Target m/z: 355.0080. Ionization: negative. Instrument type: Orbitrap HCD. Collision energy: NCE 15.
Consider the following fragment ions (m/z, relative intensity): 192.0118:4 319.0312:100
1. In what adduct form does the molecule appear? [M+Cl]-
2. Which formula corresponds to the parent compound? C15H13ClN2O2S
3. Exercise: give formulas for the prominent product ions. 319.0312 C15H12ClN2O2S-; 192.0118 C9H6NO2S-
4. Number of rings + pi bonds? 10
5. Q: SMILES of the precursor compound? S=C(NCc1ccc2c(c1)OCO2)Nc1ccc(Cl)cc1
